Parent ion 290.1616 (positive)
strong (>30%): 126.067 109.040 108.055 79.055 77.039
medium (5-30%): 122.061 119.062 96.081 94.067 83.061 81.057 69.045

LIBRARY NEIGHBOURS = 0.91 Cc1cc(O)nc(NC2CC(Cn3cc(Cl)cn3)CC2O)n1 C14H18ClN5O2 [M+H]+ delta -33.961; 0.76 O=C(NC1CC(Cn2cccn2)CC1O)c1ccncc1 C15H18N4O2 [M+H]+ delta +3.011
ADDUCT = [M+H]+
NEUTRAL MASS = 289.1539
FORMULA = C14H19N5O2
FRAGMENTS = 126.067 C5H8N3O+; 109.040 C5H5N2O+; 77.039 C6H5+
GROUPS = alcohol, pyrazole, pyrimidine
SMILES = Cc1cc(=O)[nH]c(NC2CC(Cn3cccn3)CC2O)n1
INSTRUMENT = Bruker timsTOF Pro 2
COLLISION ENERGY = 60 eV
CCS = 164.2
